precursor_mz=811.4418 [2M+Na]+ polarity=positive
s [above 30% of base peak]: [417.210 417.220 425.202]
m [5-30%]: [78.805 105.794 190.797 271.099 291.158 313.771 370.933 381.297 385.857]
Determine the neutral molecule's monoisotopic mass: 394.2256. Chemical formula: C24H30N2O3. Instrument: Bruker timsTOF Pro 2. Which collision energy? 60 eV. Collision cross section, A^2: 273.7.
